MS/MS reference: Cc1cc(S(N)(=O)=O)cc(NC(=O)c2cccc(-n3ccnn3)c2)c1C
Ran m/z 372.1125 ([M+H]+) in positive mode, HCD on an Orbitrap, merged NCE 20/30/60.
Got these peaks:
116.0492 [20] C8H6N+
120.0442 [22] C7H6NO+
130.0287 [51]
130.0398 [29]
144.0444 [23] C9H6NO+
194.0272 [23] C9H8NO2S+
222.0915 [24] C15H12NO+
223.0996 [29]
245.1078 [18]
247.0868 [38]
248.0947 [64]
262.1104 [36]
263.1183 [33]
281.0749 [32]
291.1247 [100] C17H15N4O+
372.1124 [40] C17H18N5O3S+
